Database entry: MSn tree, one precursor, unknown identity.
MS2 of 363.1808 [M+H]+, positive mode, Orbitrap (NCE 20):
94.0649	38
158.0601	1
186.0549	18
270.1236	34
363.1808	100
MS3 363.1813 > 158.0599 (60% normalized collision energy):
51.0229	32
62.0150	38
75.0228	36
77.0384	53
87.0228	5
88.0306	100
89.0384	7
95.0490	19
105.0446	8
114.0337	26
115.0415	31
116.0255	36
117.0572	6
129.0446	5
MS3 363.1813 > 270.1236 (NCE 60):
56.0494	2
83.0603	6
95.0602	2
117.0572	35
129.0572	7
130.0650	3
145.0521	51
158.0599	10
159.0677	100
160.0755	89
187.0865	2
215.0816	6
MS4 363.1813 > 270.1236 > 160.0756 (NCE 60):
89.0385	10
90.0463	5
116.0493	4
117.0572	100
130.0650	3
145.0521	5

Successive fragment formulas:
C21H23N4O2+ -(C11H15N3O)-> C10H8NO+
C21H23N4O2+ -(C6H7N)-> C15H16N3O2+ -(C5H6N2O)-> C10H10NO+
{"formula": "C21H22N4O2", "smiles": "COc1ccc2nccc(C(=O)N3CCN(Cc4cccnc4)CC3)c2c1"}
